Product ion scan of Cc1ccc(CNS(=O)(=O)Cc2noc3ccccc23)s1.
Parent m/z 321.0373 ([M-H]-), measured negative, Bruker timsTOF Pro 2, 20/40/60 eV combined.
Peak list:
63.9619 15
93.0349 28
102.0338 2
106.0417 13
117.0345 11
118.0302 83
118.0428 14
120.0447 10
123.0277 9
132.0452 6
134.0617 27
148.0403 15
190.0005 2
195.0814 8
229.0693 49
257.0759 100
321.0365 18
